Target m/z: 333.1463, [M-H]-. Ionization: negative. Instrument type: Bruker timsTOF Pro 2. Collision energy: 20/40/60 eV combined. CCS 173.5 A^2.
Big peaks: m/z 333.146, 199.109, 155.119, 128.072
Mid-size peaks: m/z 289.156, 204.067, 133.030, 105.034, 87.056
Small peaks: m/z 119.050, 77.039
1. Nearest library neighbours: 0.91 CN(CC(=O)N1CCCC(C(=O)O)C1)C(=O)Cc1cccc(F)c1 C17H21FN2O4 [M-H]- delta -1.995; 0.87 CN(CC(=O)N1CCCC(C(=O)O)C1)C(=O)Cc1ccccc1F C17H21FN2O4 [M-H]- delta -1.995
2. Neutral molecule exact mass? 334.1529
3. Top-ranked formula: C17H22N2O5
4. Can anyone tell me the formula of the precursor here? C17H21N2O5-
5. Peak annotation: 289.156 C16H21N2O3-; 204.067 C11H10NO3-; 199.109 C9H15N2O3-; 155.119 C8H15N2O-; 133.030 C8H5O2-; 128.072 C6H10NO2-; 105.034 C7H5O-; 87.056 C3H7N2O-
6. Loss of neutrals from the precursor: CO2 (carbon dioxide) to 289.156
7. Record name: 1-{2-[2-(4-hydroxyphenyl)-N-methylacetamido]acetyl}piperidine-3-carboxylic acid
8. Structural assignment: CN(CC(=O)N1CCCC(C(=O)O)C1)C(=O)Cc1ccc(O)cc1
